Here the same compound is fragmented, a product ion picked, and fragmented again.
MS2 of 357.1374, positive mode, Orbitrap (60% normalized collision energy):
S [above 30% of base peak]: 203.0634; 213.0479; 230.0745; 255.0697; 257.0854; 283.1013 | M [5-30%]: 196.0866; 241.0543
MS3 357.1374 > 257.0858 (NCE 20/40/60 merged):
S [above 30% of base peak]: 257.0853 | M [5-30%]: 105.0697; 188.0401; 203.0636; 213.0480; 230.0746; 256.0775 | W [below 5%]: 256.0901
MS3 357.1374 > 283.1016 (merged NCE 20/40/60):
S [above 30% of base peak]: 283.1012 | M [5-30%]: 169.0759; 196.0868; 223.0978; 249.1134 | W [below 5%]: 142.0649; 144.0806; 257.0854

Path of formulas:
C18H21N4O2S+ -(C5H8O2)-> C13H13N4S+
C18H21N4O2S+ -(C3H6O2)-> C15H15N4S+
What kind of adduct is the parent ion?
[M+H]+
MolecularFormula:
C18H20N4O2S
2D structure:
CCOC(=O)C(C)Sc1ncnc2c1cnn2-c1ccc(C)cc1C
